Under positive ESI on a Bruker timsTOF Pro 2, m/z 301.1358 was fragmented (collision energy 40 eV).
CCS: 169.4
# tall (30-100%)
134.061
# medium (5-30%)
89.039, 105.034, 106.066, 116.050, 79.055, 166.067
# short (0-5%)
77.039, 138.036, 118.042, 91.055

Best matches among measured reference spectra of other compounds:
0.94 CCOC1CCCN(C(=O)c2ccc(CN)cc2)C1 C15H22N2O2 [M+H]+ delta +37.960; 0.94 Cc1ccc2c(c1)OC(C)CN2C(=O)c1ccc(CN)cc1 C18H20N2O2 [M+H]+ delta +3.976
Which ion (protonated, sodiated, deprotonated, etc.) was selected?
[M+H]+
Formulas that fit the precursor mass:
C10H17FN8S (+1.4 ppm), C17H17FN2O2 (+3.7 ppm), C7H15F3N8O2 (+5.1 ppm), C9H21FN4O4S (+5.9 ppm); 39 CHNOPSFCl formulas within 10 ppm
Predicted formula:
C17H17FN2O2
Telltale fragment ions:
105.034 = benzoyl, 91.055 = benzyl/tropylium
Moieties:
amide, primary amine, benzene ring, aryl fluoride
Give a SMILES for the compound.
CC1CN(C(=O)c2ccc(CN)cc2)c2ccc(F)cc2O1
Q: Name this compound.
1-[4-(7-fluoro-2-methyl-3,4-dihydro-2H-1,4-benzoxazine-4-carbonyl)phenyl]methanamine
